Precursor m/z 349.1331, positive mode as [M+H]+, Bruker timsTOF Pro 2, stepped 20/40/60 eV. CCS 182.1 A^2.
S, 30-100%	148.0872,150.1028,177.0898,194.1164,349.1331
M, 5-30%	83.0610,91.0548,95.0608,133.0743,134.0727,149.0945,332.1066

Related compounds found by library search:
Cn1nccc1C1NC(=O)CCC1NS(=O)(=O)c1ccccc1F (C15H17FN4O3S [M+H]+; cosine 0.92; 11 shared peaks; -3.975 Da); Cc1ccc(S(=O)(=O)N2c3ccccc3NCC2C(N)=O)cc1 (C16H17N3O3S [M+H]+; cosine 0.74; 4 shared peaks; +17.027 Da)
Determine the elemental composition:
C16H20N4O3S
List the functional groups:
lactam, sulfonamide, benzene ring, pyrazole
Give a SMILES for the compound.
Cc1cccc(S(=O)(=O)NC2CCC(=O)NC2c2ccnn2C)c1
Best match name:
3-methyl-N-[(2R,3R)-2-(1-methyl-1H-pyrazol-5-yl)-6-oxopiperidin-3-yl]benzene-1-sulfonamide
